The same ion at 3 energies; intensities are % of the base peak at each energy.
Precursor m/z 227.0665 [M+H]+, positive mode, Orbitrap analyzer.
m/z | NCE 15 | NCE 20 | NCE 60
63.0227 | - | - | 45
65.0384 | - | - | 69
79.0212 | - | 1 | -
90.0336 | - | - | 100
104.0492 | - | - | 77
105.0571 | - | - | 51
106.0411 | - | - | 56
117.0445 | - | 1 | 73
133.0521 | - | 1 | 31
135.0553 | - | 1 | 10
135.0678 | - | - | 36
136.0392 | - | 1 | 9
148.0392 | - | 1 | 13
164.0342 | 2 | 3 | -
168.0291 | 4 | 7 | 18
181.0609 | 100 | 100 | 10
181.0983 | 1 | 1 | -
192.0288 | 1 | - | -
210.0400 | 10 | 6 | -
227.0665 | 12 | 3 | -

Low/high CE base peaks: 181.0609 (C8H9N2O3+) / 90.0336 (C6H4N+).
{"fragments": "181.0609 C8H9N2O3+, 148.0392 C8H6NO2+, 135.0678 C8H9NO+, 133.0521 C8H7NO+, 117.0445 C7H5N2+, 106.0411 C7H6O+, 105.0571 C7H7N+, 104.0492 C7H6N+", "formula": "C9H10N2O5", "smiles": "NC(Cc1ccc(O)c([N+](=O)[O-])c1)C(=O)O", "name": "3-Nitro-L-tyrosine"}
